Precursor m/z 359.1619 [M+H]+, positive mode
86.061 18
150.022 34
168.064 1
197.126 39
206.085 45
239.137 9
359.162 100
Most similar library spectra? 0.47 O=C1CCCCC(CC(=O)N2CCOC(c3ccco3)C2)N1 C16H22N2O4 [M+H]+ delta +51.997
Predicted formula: C14H25F3N2O3S
Major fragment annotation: 206.085 C8H16NO3S+; 197.126 C8H16F3N2+; 150.022 C4H8NO3S+
Structure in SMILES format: CC1(C)CN(CC(F)(F)F)CCN1C(=O)CS(=O)(=O)C(C)(C)C
Instrument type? Bruker timsTOF Pro 2
Which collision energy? 20 eV
Collision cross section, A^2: 170.7
